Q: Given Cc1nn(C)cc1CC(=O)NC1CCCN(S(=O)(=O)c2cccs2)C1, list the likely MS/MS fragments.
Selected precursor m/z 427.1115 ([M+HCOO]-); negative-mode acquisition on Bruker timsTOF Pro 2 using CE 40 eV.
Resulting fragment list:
<mass>125.072 152.084 161.967 244.977 245.042 286.130 381.107</mass>
<int>2 10 20 3 100 6 25</int>
Collision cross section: 208.4
